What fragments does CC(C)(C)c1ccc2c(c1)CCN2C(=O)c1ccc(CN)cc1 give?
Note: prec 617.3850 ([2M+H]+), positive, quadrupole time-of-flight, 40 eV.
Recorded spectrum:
strong (>30%): 309.196
medium (5-30%): 253.133
weak (<5%): 134.059
CCS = 272.0
